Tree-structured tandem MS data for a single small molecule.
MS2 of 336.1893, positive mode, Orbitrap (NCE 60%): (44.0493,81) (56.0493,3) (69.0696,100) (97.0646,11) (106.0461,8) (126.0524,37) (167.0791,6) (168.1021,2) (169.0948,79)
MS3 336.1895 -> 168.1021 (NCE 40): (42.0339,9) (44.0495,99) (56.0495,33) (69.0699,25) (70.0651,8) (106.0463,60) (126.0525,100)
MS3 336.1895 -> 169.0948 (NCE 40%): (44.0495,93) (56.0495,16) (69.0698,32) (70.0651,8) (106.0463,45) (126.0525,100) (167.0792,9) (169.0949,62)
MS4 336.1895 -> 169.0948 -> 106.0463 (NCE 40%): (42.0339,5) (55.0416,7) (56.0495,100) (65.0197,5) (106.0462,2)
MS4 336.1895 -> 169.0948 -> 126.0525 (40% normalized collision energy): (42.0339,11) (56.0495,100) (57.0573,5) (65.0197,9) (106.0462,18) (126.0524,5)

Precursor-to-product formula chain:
C15H25F3N3O2+ -(C6H11F3N2)-> C9H14NO2+
C15H25F3N3O2+ -(C9H13NO2)-> C6H12F3N2+ -(C2H6FN)-> C4H6F2N+
C15H25F3N3O2+ -(C9H13NO2)-> C6H12F3N2+ -(C2H5N)-> C4H7F3N+
Adduct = [M+H]+
Formula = C15H24F3N3O2
Name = N-{1-oxo-1-[4-(2,2,2-trifluoroethyl)piperazin-1-yl]propan-2-yl}cyclopentanecarboxamide
Smiles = FC(F)(F)CN1CCN(C(=O)C(C)NC(=O)C2CCCC2)CC1
